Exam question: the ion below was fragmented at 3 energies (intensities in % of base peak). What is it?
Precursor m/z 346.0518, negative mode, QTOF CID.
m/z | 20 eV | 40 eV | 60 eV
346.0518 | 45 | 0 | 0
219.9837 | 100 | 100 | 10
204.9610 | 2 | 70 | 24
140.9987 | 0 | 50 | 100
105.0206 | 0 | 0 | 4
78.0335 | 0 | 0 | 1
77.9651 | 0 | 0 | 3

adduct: [M-H]-
fragments: 219.9837 C7H7ClNO3S-
formula: C14H18ClNO5S
smiles: COc1ccc(S(=O)(=O)NCC2(C(=O)O)CCCC2)cc1Cl
name: 1-[(3-chloro-4-methoxybenzenesulfonamido)methyl]cyclopentane-1-carboxylic acid
